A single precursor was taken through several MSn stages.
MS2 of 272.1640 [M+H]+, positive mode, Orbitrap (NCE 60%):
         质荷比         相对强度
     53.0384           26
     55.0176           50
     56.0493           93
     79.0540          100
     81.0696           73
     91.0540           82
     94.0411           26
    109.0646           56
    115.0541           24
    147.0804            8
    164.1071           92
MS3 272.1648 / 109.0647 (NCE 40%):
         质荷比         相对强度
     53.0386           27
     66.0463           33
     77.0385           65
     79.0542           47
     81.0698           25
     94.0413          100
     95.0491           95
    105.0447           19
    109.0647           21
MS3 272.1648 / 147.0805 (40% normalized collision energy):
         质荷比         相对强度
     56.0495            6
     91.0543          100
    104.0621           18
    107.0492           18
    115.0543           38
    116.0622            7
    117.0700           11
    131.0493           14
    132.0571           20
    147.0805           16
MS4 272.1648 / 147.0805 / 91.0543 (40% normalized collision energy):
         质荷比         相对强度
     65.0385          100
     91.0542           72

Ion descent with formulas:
C17H22NO2+, minus C10H13NO gives C7H9O+
C17H22NO2+, minus C7H11NO gives C10H11O+, minus C3H4O gives C7H7+
- State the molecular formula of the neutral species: C17H21NO2
- Annotation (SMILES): C1CC1C1CC1C(=O)NC1(c2ccc(OC)cc2)CC1
